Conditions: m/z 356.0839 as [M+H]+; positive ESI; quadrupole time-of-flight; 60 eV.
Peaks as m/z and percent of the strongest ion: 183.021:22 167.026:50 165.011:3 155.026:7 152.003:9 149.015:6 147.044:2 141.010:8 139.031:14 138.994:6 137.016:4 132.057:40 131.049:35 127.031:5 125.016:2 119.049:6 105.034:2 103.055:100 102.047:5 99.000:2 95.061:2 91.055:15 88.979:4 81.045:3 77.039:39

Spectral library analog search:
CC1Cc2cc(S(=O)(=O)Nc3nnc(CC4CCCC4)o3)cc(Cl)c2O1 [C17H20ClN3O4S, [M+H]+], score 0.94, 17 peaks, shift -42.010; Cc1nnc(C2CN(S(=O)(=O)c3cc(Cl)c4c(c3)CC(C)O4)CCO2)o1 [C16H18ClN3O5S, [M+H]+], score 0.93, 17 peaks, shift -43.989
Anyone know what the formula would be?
C15H18ClN3O3S
The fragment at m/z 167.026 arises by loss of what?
C6H11N3O2S
Structural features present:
sulfonamide, benzene ring, pyrazole, aryl chloride
Tentative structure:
CC1Cc2cc(S(=O)(=O)N(C)CCn3cccn3)cc(Cl)c2O1
